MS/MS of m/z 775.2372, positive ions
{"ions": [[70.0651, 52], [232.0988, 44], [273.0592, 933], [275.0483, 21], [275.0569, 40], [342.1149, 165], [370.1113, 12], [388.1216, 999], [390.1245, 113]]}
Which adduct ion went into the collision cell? [2M+H]+. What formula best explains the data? C20H21NO5S. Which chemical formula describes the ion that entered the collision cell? C40H43N2O10S2+. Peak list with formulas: 388.1216 C20H22NO5S+; 342.1149 C19H20NO3S+; 273.0592 C15H13O3S+; 70.0651 C4H8N+. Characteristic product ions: 70.0651 = pyrrolinium (proline/pyrrolidine immonium). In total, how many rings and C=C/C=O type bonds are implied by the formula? 11. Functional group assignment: carboxylic acid; amide; sulfone; benzene ring; pyrrolidine. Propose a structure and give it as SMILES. c1cc(C)ccc1S(=O)(=O)Cc1ccc(C(=O)N2CCCC2C(=O)O)cc1. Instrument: Bruker timsTOF Pro 2. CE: 40 eV. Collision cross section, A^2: 282.0.
